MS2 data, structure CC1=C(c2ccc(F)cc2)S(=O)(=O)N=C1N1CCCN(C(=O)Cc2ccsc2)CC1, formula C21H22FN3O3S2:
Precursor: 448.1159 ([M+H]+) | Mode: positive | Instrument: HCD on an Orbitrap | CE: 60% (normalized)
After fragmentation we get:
56.0493	8
70.0649	6
84.0805	5
97.0104	100
99.0914	13
125.0054	10
189.0823	32
190.1026	6
217.1137	24
232.1247	10
281.0759	9
324.1180	6
